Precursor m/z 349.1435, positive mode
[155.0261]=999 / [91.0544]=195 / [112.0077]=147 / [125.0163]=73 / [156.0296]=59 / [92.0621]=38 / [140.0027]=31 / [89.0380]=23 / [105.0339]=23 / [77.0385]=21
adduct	[M+H]+
candidate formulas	C12H24ClF3N4S (0.0 ppm), C17H21ClN4O2 (+2.6 ppm), C13H26ClFO7 (+3.2 ppm), C12H21ClF4N4O (+6.4 ppm), C15H20ClF3N4 (+9.7 ppm); 82 CHNOPSFCl formulas within 10 ppm
formula	C17H21ClN4O2
diagnostic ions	125.0163 = chlorobenzyl; 91.0544 = benzyl/tropylium; 77.0385 = phenyl
rdbe	9
smiles	COc1ccc(CN2CCN(c3nccc(OC)n3)CC2)c(Cl)c1
name	2-{4-[(2-chloro-4-methoxyphenyl)methyl]piperazin-1-yl}-4-methoxypyrimidine
instrument	Bruker timsTOF Pro 2
collision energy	60 eV
ccs	184.2
